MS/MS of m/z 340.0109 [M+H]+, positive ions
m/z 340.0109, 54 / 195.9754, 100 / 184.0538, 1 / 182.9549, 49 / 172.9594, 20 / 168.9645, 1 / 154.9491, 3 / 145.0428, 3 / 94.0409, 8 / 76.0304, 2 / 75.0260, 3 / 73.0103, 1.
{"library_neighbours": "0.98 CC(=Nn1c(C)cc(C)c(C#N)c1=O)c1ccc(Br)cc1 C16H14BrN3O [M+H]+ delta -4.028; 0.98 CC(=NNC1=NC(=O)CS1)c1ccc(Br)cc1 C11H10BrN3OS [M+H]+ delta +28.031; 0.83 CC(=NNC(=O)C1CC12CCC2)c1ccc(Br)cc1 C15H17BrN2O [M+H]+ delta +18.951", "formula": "C13H14BrN3OS", "fragments": "195.9754 C8H7BrN+", "groups": "thioether; benzene ring; aryl bromide", "smiles": "CCC1SC(NN=C(C)c2ccc(Br)cc2)=NC1=O", "instrument": "Orbitrap ID-X", "collision_energy": "NCE 20/30/60 merged"}
